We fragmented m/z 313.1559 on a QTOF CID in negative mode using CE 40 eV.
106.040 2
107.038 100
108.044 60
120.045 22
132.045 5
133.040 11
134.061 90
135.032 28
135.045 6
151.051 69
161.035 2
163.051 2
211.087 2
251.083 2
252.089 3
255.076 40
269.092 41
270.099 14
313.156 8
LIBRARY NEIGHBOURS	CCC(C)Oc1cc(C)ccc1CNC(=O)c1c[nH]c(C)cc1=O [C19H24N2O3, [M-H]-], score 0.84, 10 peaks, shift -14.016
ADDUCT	[M-H]-
FORMULA	C18H22N2O3
FRAGMENTS	269.092 C15H13N2O3-; 151.051 C7H7N2O2-; 134.061 C8H8NO-; 108.044 C6H6NO-; 107.038 C6H5NO-
RDBE	9
SMILES	CCCOc1ccc(CNC(=O)c2c[nH]c(C)cc2=O)c(C)c1
